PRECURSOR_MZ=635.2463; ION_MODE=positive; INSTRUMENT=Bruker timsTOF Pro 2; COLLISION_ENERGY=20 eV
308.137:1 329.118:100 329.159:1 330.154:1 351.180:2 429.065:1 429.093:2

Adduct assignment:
[2M+Na]+
Which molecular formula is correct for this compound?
C15H16F2N4O
Formula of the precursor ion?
C30H32F4N8NaO2+
Determine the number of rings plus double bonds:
9
